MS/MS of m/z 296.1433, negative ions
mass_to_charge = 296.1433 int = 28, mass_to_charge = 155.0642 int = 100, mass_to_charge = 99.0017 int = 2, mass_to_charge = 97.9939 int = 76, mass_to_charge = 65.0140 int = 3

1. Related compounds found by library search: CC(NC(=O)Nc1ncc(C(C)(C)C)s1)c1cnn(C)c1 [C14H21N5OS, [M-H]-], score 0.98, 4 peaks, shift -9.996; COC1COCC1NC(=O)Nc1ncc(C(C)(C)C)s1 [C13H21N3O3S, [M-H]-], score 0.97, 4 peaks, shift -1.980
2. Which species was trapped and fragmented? [M-H]-
3. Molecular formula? C14H23N3O2S
4. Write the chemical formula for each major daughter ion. 155.0642 C7H11N2S-; 97.9939 C3H2N2S-
5. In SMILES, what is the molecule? CC(C)(C)c1cnc(NC(=O)NC2CC(O)C2(C)C)s1
6. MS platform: Orbitrap ID-X
7. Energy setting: NCE 20/30/60 merged
